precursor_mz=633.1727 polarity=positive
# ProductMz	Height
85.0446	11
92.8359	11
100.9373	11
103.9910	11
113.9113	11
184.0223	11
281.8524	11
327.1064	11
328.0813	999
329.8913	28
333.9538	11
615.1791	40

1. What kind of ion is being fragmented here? [2M+Na]+
2. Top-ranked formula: C16H11N5O2
3. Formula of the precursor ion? C32H22N10NaO4+
4. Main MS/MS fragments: 328.0813 C16H11N5NaO2+
5. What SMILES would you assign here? O=C(Nc1nnc(-c2ccco2)[nH]1)c1ccc2ccccc2n1
6. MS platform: Bruker timsTOF Pro 2
7. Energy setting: 40 eV
8. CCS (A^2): 252.1
